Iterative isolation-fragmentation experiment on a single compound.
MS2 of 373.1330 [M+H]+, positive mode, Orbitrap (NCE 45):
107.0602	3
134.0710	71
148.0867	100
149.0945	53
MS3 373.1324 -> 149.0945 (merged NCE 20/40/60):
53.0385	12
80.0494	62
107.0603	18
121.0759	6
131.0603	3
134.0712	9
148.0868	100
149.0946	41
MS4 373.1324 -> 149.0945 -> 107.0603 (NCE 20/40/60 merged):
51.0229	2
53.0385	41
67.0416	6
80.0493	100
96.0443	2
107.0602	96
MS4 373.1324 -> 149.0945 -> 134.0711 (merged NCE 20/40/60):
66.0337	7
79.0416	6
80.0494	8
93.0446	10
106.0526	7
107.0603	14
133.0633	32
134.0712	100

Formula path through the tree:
C18H21N4O3S+ -(C10H10NO3S)-> C8H11N3+ -(C2H4N)-> C6H7N2+
C18H21N4O3S+ -(C10H10NO3S)-> C8H11N3+ -(CH3)-> C7H8N3+
Formula	C18H20N4O3S
Smiles	Cc1ncc(NS(=O)(=O)c2ccc3c(c2)CCCC(=O)N3)c(C2CC2)n1
